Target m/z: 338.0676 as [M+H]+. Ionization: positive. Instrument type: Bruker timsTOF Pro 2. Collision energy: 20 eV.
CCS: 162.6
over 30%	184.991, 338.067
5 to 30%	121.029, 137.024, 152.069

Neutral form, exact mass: 337.0596. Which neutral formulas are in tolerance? C13H14F3NO4S (+2.3 ppm), C10H21ClFNO4S2 (+5.5 ppm), C16H13F2NO3S (+5.6 ppm), C11H20Cl2F2NO2P (+7.9 ppm), C10H14F2N5O2PS (+8.7 ppm); 95 CHNOPSFCl formulas within 10 ppm. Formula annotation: C13H14F3NO4S. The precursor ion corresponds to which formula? C13H15F3NO4S+. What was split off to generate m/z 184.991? C6H10F3N. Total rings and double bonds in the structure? 6. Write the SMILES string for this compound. O=S(=O)(c1ccc2c(c1)OCO2)N1CCCC(C(F)(F)F)C1. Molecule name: 1-(1,3-dioxaindane-5-sulfonyl)-3-(trifluoromethyl)piperidine.
